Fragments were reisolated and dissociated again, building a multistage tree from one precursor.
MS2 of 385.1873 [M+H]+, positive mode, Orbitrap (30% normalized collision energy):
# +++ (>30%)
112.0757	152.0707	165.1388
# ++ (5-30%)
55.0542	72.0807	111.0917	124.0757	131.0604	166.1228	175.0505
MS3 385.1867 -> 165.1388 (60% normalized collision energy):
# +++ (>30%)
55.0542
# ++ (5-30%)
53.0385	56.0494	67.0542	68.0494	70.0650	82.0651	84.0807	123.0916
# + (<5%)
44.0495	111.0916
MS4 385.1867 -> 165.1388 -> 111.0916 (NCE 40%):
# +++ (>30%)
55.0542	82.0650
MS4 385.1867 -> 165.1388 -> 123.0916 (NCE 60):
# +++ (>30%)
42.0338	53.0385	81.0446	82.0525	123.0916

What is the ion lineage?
C20H25N4O4+ -(C10H8N2O4)-> C10H17N2+ -(C4H6)-> C6H11N2+
C20H25N4O4+ -(C10H8N2O4)-> C10H17N2+ -(C3H6)-> C7H11N2+
formula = C20H24N4O4
smiles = O=C(NCC1CC1)C1CCCN(C(=O)Cn2nc(-c3ccccc3)oc2=O)C1
